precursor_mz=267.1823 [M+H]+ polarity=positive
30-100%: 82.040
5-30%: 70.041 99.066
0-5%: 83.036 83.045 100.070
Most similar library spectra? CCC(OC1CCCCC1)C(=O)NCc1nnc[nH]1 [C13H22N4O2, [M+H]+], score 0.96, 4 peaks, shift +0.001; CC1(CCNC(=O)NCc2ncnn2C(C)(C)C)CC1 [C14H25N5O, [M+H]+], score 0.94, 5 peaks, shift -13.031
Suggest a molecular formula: C13H22N4O2
Substructures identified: amide
SMILES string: CC(OC1CCCCCC1)C(=O)NCc1nnc[nH]1
Common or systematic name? 2-(cycloheptyloxy)-N-[(4H-1,2,4-triazol-3-yl)methyl]propanamide
Which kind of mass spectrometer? Bruker timsTOF Pro 2
Which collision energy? 60 eV
Collision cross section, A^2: 169.3
